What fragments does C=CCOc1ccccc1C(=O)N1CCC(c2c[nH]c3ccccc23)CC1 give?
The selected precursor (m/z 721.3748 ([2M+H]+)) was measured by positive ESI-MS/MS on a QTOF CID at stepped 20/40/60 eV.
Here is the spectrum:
361.192  100 "C23H25N2O2+"; 227.117  5 "C14H15N2O+"; 199.087  6 "C12H11N2O+"; 172.076  5 "C11H10NO+"; 161.060  35 "C10H9O2+"; 133.065  5 "C9H9O+"; 133.029  7 "C8H5O2+"
